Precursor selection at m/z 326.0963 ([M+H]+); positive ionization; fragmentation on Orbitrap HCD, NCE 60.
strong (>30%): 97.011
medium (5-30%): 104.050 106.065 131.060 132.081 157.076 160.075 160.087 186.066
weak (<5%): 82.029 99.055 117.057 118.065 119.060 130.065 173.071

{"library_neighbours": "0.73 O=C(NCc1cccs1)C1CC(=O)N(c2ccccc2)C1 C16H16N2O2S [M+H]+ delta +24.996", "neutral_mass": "325.0885", "formula": "C17H15N3O2S", "fragments": "186.066 C10H8N3O+; 160.075 C10H10NO+; 132.081 C9H10N+; 104.050 C7H6N+; 97.011 C5H5S+", "smiles": "O=C1CC(c2noc(Cc3cccs3)n2)CN1c1ccccc1"}
